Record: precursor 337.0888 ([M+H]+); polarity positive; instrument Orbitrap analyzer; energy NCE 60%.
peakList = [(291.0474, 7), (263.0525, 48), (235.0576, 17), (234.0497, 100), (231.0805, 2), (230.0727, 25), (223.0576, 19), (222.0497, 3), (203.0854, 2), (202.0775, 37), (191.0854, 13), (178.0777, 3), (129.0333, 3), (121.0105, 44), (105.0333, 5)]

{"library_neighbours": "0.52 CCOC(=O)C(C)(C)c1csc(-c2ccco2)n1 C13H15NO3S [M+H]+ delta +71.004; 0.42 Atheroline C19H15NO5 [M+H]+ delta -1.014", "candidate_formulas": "C8H8F4N10O (-1.0 ppm), C20H16O3S (-1.5 ppm), C11H7F3N10 (+2.4 ppm); 48 CHNOPSFCl formulas within 5 ppm", "formula": "C20H16O3S", "neutral_losses": "C2H6O (ethanol) to 291.0474", "smiles": "CCOC(=O)c1c(-c2ccccc2)cc(-c2ccccc2)sc1=O"}
